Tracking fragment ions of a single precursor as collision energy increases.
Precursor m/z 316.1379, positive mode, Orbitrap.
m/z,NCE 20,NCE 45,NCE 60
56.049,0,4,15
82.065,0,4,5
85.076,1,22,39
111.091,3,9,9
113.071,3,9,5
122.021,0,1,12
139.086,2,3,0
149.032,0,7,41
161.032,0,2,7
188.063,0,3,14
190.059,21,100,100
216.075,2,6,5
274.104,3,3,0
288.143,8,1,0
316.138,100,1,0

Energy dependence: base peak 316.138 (C13H17F3N5O+) at low CE -> 190.059 (C7H7F3N3+) at high CE.
1. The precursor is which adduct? [M+H]+
2. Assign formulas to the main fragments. 190.059 C7H7F3N3+; 149.032 C5H4F3N2+; 85.076 C4H9N2+; 56.049 C3H6N+
3. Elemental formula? C13H16F3N5O
4. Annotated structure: Cc1nc(N2CC(N3CCNC(=O)C3)C2)cc(C(F)(F)F)n1
